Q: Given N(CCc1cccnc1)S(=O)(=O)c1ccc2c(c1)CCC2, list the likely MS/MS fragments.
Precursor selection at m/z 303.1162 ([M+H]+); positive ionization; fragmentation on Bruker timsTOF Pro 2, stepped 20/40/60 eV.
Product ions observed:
s, 30-100% | 303.117 [C16H19N2O2S+] 93.058 [C6H7N+]
m, 5-30% | 117.070 [C9H9+] 106.066 [C7H8N+] 121.077 [C7H9N2+] 115.055 [C9H7+] 92.050 [C6H6N+] 91.055 [C7H7+]
w, 0-5% | 78.034 [C5H4N+]
